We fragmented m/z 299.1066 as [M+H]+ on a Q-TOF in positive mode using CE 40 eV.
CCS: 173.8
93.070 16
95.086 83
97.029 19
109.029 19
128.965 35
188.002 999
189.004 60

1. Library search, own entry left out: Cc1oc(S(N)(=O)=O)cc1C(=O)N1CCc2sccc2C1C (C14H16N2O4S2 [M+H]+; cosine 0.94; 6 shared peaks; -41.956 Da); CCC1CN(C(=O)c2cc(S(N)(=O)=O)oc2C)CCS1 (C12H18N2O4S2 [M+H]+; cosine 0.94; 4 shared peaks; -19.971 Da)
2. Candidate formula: C13H18N2O4S
3. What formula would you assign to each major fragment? 188.002 C6H6NO4S+; 128.965 C4HO3S+; 95.086 C7H11+
4. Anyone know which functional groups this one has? amide, sulfonamide, furan
5. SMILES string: c1(C)oc(S(N)(=O)=O)cc1C(=O)NCC1CC=CCC1
